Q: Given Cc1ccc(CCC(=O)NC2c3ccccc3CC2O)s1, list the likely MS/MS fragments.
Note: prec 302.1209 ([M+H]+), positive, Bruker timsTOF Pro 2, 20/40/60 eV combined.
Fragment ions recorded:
- high (> 30 %): 133.066 [C9H9O+]; 111.027 [C6H7S+]
- mid (5–30 %): 170.064 [C8H12NOS+]; 153.038 [C8H9OS+]; 115.055 [C9H7+]; 105.071 [C8H9+]; 103.055 [C8H7+]; 91.055 [C7H7+]; 79.055 [C6H7+]; 77.040 [C6H5+]
- low (≤ 5 %): 225.073; 132.081 [C9H10N+]
Ion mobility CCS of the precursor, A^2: 165.8
